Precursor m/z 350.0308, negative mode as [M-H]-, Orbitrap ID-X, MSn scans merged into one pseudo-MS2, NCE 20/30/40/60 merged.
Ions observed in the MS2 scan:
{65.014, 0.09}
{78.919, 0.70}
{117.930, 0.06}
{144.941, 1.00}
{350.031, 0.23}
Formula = C15H15BrFN3O
Smiles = O=C(c1[nH]ncc1Br)N1CCCC1Cc1cccc(F)c1
